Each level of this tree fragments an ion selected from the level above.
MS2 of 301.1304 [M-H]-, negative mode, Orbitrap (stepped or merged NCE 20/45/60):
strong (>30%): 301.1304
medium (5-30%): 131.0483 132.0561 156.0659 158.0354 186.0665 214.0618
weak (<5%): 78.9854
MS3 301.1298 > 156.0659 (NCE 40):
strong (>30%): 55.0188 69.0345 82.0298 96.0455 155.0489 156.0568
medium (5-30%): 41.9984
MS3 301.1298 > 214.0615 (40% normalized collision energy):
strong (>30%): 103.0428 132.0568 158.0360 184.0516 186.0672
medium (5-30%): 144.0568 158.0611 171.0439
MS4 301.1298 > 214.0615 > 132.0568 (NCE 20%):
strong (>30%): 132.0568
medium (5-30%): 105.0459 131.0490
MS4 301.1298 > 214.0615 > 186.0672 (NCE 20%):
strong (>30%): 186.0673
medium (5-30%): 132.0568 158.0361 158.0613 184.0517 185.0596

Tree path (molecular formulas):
C15H17N4O3- -(C8H7N3)-> C7H10NO3-
C15H17N4O3- -(C4H9NO)-> C11H8N3O2- -(C4H2O2)-> C7H6N3-
C15H17N4O3- -(C4H9NO)-> C11H8N3O2- -(CO)-> C10H8N3O-
What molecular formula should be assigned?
C15H18N4O3
In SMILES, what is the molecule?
COCCN1CC(C(=O)Nc2ccc3[nH]ncc3c2)CC1=O
